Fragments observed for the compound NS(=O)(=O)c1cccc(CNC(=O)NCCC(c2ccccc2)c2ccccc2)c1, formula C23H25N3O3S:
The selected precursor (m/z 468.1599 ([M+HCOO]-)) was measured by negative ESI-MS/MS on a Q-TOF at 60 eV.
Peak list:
185.0389 100
121.0772 96
211.0190 45
79.9814 30
183.0232 29
92.0494 17
156.0122 17
167.0853 11
CCS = 206.4
